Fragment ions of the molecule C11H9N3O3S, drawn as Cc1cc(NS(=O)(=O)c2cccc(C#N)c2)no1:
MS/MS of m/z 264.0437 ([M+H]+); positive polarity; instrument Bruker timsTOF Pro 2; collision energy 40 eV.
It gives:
75.0230 6
97.0398 6
98.0477 13
102.0341 100
130.0408 20
141.0455 8
156.0570 7
169.0403 64
